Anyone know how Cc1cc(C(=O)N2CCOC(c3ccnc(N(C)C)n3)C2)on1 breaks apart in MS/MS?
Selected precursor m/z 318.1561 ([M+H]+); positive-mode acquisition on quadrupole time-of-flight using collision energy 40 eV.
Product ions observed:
strong (>30%): 82.029 [C4H4NO+] 110.024 [C5H4NO2+] 138.103 [C7H12N3+] 153.066 [C7H9N2O2+] 164.083 [C8H10N3O+] 166.098 [C8H12N3O+]
medium (5-30%): 72.044 [C3H6NO+] 97.076 [C5H9N2+] 109.040 [C5H5N2O+] 122.071 [C6H8N3+] 124.087 [C6H10N3+] 136.088 [C7H10N3+] 137.095 148.088 [C8H10N3+] 150.103 [C8H12N3+] 152.082 [C7H10N3O+] 154.050 [C7H8NO3+] 177.114 [C9H13N4+] 181.062 [C8H9N2O3+]
weak (<5%): 96.045 [C5H6NO+]
CCS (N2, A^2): 170.8
